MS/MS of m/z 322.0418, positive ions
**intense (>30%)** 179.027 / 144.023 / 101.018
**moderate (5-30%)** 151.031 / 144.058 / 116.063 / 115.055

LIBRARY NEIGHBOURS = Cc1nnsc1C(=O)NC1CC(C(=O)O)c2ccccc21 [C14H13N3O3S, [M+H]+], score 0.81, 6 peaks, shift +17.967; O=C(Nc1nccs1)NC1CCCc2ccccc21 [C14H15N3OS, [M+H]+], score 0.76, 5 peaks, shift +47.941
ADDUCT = [M+H]+
CANDIDATE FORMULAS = C7H11F4N5OS2 (+1.3 ppm), C14H12ClN3O2S (+2.0 ppm), C12H8FN5O3S (+4.2 ppm), C14H9ClFN3O3 (+9.0 ppm); 82 CHNOPSFCl formulas within 10 ppm
FORMULA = C14H12ClN3O2S
FRAGMENTS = 179.027 C10H8ClO+, 144.023 C4H6N3OS+, 116.063 C9H8+, 115.055 C9H7+, 101.018 C3H5N2S+
RDBE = 10
GROUPS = amide; benzene ring; furan; aryl chloride
NAME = N-[1-(5-chloro-1-benzofuran-2-yl)ethyl]-4-methyl-1,2,3-thiadiazole-5-carboxamide
SMILES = Cc1nnsc1C(=O)NC(C)c1cc2cc(Cl)ccc2o1
INSTRUMENT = Bruker timsTOF Pro 2
COLLISION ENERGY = 40 eV
CCS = 180.9
